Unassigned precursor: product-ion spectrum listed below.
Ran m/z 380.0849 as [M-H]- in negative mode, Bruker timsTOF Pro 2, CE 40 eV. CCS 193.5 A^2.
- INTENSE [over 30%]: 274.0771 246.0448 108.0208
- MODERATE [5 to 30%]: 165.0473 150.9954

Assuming [M-H]-, subtracting the adduct gives 380.0849 + 1.0073 = 381.0922 Da for the neutral.
153 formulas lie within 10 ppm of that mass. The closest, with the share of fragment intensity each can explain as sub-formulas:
C10H11F4N9O3 +0.2 ppm, 100%
C25H16ClNO +0.4 ppm, 100%
C17H20ClN3O3S +2.1 ppm, 100%
Fragments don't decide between C17H20ClN3O3S and C10H11F4N9O3 here. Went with C17H20ClN3O3S (+2.1 ppm, RDBE 9).
Peak-by-peak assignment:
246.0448 C12H9ClN3O-, loss of C5H10O2S
165.0473 C10H10Cl-, loss of C7H9N3O3S
150.9954 C8H4ClO-, loss of C9H15N3O2S
108.0208 C4H2N3O-, loss of C13H17ClO2S
Which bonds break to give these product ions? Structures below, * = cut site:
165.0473 *C1(c2cccc(Cl)c2)CCC1
108.0208 *C(=O)Nc1ccn(*)n1
So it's CS(=O)(=O)CCn1ccc(NC(=O)C2(c3cccc(Cl)c3)CCC2)n1, which fits C17H20ClN3O3S.
